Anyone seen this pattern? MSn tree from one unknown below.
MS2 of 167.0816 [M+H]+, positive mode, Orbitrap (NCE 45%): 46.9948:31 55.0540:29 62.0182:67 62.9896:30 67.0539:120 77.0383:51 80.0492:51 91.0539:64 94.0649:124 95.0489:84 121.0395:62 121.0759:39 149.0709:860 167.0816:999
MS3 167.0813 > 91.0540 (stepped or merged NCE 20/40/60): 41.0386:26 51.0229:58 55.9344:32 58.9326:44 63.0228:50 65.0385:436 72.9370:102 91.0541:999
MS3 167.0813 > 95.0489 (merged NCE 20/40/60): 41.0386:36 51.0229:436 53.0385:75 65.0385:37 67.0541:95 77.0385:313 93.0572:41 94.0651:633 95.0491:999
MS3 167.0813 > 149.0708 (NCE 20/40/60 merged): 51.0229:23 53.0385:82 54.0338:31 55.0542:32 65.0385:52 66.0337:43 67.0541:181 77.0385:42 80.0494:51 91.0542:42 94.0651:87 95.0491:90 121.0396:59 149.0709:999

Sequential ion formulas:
C8H11N2O2+ -(H2O)-> C8H9N2O+
FORMULA	C8H10N2O2
SMILES	O=C(O)c1n[nH]c2c1CCCC2
